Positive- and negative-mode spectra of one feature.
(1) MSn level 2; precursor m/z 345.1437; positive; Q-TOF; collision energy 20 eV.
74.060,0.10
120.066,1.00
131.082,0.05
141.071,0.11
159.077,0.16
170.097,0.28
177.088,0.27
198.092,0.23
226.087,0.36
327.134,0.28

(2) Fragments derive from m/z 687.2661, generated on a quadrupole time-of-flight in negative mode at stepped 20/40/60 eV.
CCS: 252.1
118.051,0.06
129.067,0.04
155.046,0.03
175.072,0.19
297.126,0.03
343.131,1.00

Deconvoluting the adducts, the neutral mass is 344.1364 from 345.1437 as [M+H]+, 344.1367 from 687.2661 as [2M-H]-.
Formula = C18H20N2O5
Fragments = from the [M+H]+ precursor, 327.134 C18H19N2O4+; 226.087 C14H12NO2+; 177.088 C6H13N2O4+; 170.097 C12H12N+; 120.066 C4H10NO3+
Smiles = CC(O)(CNC(=O)CNC(=O)Cc1cccc2ccccc12)C(=O)O
